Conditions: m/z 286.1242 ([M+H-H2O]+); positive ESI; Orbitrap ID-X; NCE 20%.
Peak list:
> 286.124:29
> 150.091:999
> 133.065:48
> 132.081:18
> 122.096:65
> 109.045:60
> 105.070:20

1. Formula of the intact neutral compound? C17H18FNO3
2. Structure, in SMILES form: O=C(Cc1ccc(F)cc1)NCC(O)(c1ccco1)C1CC1
